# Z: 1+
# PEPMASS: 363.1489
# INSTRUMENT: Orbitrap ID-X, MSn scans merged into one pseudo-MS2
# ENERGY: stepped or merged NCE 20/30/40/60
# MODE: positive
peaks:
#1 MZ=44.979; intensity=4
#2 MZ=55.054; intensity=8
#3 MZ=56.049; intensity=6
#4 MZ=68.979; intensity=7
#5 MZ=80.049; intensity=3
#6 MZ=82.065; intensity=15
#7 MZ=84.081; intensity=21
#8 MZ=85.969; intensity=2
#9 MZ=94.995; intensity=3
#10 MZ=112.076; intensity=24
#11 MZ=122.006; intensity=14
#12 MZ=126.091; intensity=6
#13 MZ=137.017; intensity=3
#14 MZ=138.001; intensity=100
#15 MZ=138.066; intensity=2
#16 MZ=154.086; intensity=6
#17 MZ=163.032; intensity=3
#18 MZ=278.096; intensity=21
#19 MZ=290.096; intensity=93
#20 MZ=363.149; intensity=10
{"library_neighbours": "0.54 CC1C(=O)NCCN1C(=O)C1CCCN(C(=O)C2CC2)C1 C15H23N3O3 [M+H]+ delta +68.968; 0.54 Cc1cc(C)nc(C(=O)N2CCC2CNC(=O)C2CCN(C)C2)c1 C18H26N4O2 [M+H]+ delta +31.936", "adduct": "[M+H]+", "formula": "C17H22N4O3S", "fragments": "290.096 C14H16N3O2S+; 138.001 C6H4NOS+; 112.076 C6H10NO+", "diagnostic_ions": "84.081 = tetrahydropyridinium (piperidine type)", "name": "N-({5-[5-(1-ACETYLPIPERIDIN-4-YL)-1,2,4-OXADIAZOL-3-YL]THIOPHEN-2-YL}METHYL)PROPANAMIDE", "smiles": "CCC(=O)NCc1ccc(-c2noc(C3CCN(C(C)=O)CC3)n2)s1"}
